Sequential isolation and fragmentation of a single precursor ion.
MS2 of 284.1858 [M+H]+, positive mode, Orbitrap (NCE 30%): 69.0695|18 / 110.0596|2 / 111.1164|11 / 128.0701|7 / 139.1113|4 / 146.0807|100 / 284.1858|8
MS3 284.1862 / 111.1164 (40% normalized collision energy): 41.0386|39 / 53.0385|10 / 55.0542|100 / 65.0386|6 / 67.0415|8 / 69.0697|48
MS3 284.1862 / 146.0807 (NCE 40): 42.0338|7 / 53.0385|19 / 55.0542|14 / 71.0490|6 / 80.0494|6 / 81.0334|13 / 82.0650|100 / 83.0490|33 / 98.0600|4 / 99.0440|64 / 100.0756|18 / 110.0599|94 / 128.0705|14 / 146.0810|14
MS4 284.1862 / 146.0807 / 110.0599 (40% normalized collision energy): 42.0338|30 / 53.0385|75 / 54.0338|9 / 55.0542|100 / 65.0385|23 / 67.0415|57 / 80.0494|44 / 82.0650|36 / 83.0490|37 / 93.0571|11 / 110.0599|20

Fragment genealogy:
C15H26NO4+, minus C7H11NO4 gives C8H15+
C15H26NO4+, minus C9H14O gives C6H12NO3+, minus H4O2 gives C6H8NO+
{"formula": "C15H25NO4", "smiles": "O=C(CC1CCCCCC1)N1CCC(O)(C(=O)O)CC1"}
